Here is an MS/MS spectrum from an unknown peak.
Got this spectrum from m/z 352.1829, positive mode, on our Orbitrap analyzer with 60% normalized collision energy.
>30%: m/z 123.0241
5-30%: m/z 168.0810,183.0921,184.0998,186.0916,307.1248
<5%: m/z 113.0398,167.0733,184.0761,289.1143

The [M+H]+ assignment implies a neutral mass of 352.1829 - 1.0073 = 351.1756 Da.
Mass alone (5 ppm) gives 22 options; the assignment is C21H22FN3O, error +2.7 ppm, RDBE 12.
With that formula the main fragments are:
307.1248 C19H16FN2O+, loss of dimethylamine or ethylamine (C2H7N)
184.0998 C12H12N2+, loss of C9H11FNO
183.0921 C12H11N2+, loss of C9H12FNO
168.0810 C12H10N+, loss of C9H13FN2O
123.0241 C7H4FO+, loss of C14H19N3
Substructure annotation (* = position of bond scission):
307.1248 *C1CCc2[nH]c3ccc(NC(=O)c4ccc(F)cc4)cc3c2C1
184.0998 *Nc1ccc2[nH]c3c(c2c1)CC(*)CC3
183.0921 *Nc1ccc2[nH]c3c(c2c1)CC(*)CC3
168.0810 *c1ccc2[nH]c3c(c2c1)CC(*)CC3
Which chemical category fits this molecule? Organoheterocyclic compounds > Indoles and derivatives > Carbazoles
Spectrum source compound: CN(C)C1CCc2[nH]c3ccc(NC(=O)c4ccc(F)cc4)cc3c2C1, C21H22FN3O.
